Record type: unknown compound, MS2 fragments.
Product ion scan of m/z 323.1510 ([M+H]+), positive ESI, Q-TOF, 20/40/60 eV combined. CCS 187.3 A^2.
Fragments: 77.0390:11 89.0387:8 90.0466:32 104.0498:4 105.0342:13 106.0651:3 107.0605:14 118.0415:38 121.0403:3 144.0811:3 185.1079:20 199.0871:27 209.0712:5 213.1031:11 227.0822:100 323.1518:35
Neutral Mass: 322.1430
Precursor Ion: C18H19N4O2+
Fragments: 227.0822 C13H11N2O2+; 199.0871 C12H11N2O+; 90.0466 C7H6+
Diagnostic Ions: 105.0342 = benzoyl, 77.0390 = phenyl
Formula: C18H18N4O2
Rdbe: 12
Groups: amide; phenol; benzene ring; pyridine; pyrazole
Smiles: Cc1cc(C)n(Cc2ccc(C(=O)Nc3ncccc3O)cc2)n1
